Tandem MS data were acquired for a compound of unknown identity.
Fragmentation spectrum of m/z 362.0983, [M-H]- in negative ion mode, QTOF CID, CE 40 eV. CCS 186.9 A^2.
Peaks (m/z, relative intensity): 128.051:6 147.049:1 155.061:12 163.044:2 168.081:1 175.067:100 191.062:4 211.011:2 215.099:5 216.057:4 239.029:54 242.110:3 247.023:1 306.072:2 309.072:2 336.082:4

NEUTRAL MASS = 363.1053
PRECURSOR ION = C17H17FN3O3S-
FRAGMENTS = 336.082 C15H15FN3O3S-; 239.029 C10H8FN2O2S-; 175.067 C10H8FN2-; 155.061 C10H7N2-
NEUTRAL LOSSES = C2H2 (acetylene) to 336.082
FORMULA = C17H18FN3O3S
RDBE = 10
GROUPS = sulfonamide; benzene ring; pyrazole; aryl fluoride; alkyne
SMILES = C#CC(NS(=O)(=O)c1ccc(-n2cc(C)cn2)c(F)c1)C1CCOC1
